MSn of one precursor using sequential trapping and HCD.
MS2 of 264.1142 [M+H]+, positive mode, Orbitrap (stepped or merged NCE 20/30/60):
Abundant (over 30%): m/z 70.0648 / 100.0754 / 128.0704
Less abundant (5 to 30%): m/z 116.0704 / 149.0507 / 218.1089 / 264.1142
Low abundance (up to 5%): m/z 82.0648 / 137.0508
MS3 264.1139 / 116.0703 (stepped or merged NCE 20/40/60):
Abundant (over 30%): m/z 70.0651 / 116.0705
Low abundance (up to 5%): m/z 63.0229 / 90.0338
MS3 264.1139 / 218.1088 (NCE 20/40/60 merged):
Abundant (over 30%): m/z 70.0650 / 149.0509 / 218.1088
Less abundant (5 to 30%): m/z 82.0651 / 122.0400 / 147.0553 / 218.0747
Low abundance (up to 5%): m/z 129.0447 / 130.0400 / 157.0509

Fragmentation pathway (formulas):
C13H15FN3O2+, minus C8H5FN2 gives C5H10NO2+
C13H15FN3O2+, minus CH2O2 gives C12H13FN3+
{"formula": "C13H14FN3O2", "smiles": "O=C(O)C1CCCN1Cc1nc2c(F)cccc2[nH]1"}
